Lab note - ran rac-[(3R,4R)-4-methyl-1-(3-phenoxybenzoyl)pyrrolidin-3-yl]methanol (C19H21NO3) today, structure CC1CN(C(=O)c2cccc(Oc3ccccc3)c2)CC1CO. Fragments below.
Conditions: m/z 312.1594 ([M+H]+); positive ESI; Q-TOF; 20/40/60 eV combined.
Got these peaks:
| m/z | rel. int. | ion |
|---|---|---|
| 98.097 | 26 | C6H12N+ |
| 115.055 | 534 |  |
| 141.071 | 947 | C11H9+ |
| 168.057 | 36 | C12H8O+ |
| 169.065 | 229 | C12H9O+ |
| 197.060 | 977 | C13H9O2+ |
| 312.160 | 999 | C19H22NO3+ |
Collision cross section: 177.2
